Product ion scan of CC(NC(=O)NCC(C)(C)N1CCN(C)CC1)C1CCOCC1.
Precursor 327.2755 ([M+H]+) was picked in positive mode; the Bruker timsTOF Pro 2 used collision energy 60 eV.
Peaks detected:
moz <- c(67.0550, 69.0703, 72.0813, 83.0860, 95.0859, 99.0922, 101.1078, 113.0964)
I <- c(23, 31, 83, 14, 79, 15, 100, 27)
annotation <- c("C5H7+", "C5H9+", "C4H10N+", "C6H11+", "C7H11+", "C5H11N2+", "C5H13N2+", "C7H13O+")
Collision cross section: 184.7
